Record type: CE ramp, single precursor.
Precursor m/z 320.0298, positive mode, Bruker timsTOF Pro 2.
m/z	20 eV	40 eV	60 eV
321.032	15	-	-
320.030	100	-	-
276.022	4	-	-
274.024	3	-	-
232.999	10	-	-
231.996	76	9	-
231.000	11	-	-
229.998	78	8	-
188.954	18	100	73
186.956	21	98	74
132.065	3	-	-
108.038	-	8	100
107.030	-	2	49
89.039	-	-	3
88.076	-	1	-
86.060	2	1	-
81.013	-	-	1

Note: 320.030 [C12H16BrFNO3+] is the top peak at low CE, replaced by 108.038 [C7H5F+] once the energy is high.
Q: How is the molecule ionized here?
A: [M+H]+
Q: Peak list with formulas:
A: 229.998 C9H10BrFN+, 186.956 C7H5BrF+, 108.038 C7H5F+, 107.030 C7H4F+
Q: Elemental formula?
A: C12H15BrFNO3
Q: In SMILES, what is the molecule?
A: CN(Cc1cc(Br)ccc1F)CC(C)(O)C(=O)O
Q: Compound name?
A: 3-{[(5-bromo-2-fluorophenyl)methyl](methyl)amino}-2-hydroxy-2-methylpropanoic acid
